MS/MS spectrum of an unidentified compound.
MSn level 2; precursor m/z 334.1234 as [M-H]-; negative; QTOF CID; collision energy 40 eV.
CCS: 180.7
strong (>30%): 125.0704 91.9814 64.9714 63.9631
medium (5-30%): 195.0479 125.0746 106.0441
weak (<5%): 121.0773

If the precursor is [M-H]-, then M = 334.1234 + 1.0073 = 335.1307 Da.
We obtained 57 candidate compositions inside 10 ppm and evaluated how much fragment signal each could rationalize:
C16H21N3O3S +0.9 ppm, 100%
C13H22FN3O4S -2.5 ppm, 100%
C10H22N7O2PS +4.0 ppm, 100%
C11H21F4N3O2S +4.8 ppm, 95%
C9H18FN9O2S +5.5 ppm, 100%
Candidate C16H21N3O3S preferred (+0.9 ppm, RDBE 8); candidates such as C13H22FN3O4S achieve the same coverage only with more heteroatom kinds.
Annotated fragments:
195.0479 C10H11O2S-, loss of C6H9N3O
121.0773 C7H9N2-, loss of C9H11NO3S
91.9814 CH2NO2S-, loss of C15H18N2O
64.9714 HO2S-, loss of C16H19N3O
63.9631 O2S-, loss of C16H20N3O
Possible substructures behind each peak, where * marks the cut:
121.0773 *C1CCn2ccnc2C1
Pretty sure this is COc1cccc(CS(=O)(=O)NCC2CCn3ccnc3C2)c1 - formula checks out as C16H21N3O3S.
